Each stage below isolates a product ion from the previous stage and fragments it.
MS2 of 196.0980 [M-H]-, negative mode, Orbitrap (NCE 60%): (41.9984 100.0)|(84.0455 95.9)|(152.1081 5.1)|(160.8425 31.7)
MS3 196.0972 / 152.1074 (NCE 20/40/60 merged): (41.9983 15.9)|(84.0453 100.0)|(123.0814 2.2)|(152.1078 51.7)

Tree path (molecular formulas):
C10H14NO3-, minus CO2 gives C9H14NO-
formula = C10H15NO3
smiles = O=C(O)C1CCCN(C(=O)C2CC2)C1
